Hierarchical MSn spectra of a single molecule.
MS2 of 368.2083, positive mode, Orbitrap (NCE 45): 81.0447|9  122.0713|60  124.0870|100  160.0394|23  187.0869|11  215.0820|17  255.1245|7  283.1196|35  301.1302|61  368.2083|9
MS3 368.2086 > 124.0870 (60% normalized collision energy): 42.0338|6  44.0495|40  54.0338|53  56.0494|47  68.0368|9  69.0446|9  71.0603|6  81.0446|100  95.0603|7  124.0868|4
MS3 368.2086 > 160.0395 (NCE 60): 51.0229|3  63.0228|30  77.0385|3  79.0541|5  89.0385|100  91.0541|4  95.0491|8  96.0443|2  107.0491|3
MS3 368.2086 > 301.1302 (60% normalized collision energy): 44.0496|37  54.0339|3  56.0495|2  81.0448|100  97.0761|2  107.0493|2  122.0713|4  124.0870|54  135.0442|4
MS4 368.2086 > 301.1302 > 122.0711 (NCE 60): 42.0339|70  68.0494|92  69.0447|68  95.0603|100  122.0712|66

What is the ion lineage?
C20H26N5O2+ -(C14H16N2O2)-> C6H10N3+
C20H26N5O2+ -(C11H20N4)-> C9H6NO2+
C20H26N5O2+ -(C2H11O2)-> C18H15N5+ -(C12H7N2)-> C6H8N3+
Q: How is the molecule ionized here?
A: [M+H]+
Q: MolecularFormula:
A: C20H25N5O2
Q: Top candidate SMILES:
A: O=C(NCc1ccc(C(=O)N2CCCCC2)cc1)N1CCn2cncc2C1
